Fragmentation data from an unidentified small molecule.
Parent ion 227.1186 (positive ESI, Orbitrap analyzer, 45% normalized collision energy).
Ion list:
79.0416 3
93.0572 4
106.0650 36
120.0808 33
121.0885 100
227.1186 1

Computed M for [M+H]+: 227.1186 - 1.0073 = 226.1113
Against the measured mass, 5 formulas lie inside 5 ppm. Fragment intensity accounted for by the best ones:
C6H16ClFN6 +1.9 ppm, 100%
C11H15FN2O2 -1.9 ppm, 100%
C14H14N2O +3.1 ppm, 100%
C12H19O2P -4.2 ppm, 0%
Rather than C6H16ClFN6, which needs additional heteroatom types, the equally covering C14H14N2O is selected (+3.1 ppm, RDBE 9).
Product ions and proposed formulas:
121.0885 C8H11N+, loss of C6H4NO
120.0808 C8H10N+, loss of C6H5NO
106.0650 C7H8N+, loss of C7H7NO
Chemical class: Organic oxygen compounds > Organooxygen compounds > Carbonyl compounds
Compound: metyrapone. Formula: C14H14N2O. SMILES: CC(C)(C(=O)c1cccnc1)c1cccnc1.
